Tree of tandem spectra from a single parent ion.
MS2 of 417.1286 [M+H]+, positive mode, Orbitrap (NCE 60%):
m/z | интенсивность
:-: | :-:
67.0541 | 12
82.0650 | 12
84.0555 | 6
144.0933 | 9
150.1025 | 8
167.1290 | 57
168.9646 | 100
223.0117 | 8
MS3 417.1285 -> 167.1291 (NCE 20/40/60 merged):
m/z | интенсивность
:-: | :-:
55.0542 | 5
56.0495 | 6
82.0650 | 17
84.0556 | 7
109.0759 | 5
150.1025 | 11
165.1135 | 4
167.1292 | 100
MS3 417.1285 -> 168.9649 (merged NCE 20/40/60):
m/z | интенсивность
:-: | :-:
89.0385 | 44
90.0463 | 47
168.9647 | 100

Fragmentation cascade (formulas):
C20H26BrN4O+ -(C12H11BrO)-> C8H15N4+
C20H26BrN4O+ -(C13H20N4O)-> C7H6Br+
Molecular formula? C20H25BrN4O. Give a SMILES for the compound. Cn1cnnc1C1CCN(C(=O)C2(c3cccc(Br)c3)CCCC2)CC1.
